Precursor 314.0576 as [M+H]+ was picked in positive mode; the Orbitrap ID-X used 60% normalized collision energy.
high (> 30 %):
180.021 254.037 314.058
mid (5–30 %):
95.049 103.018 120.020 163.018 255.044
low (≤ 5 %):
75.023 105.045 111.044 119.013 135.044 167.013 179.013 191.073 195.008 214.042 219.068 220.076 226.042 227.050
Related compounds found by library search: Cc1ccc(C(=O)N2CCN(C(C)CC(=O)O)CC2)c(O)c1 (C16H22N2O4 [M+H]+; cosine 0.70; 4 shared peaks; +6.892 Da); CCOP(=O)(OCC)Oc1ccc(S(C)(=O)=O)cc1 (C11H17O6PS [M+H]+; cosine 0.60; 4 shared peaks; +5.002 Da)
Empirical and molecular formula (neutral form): C17H12ClNO3
Which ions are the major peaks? 255.044 C15H10ClNO+; 254.037 C15H9ClNO+; 226.042 C14H9ClN+; 180.021 C9H7ClNO+; 135.044 C8H7O2+; 103.018 C7H3O+; 95.049 C6H7O+; 75.023 C6H3+
Determine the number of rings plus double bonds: 12
Give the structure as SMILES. Clc1ccc2c(Oc3ccc(C(=O)OC)cc3)ccnc2c1
Any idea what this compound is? methyl 4-[(7-chloro-4-quinolinyl)oxy]benzoate
